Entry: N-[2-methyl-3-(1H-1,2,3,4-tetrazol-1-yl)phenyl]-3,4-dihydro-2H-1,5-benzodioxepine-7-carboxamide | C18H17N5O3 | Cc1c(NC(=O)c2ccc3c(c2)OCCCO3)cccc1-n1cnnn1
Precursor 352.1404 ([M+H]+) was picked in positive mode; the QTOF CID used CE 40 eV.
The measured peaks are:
> 30 % at m/z 177.0551.
5–30 % at m/z 121.0293 121.0649 137.0233 146.0719 149.0235 149.0600 174.0671.
≤ 5 % at m/z 93.0710 103.0549 107.0135 109.0287 136.0152.
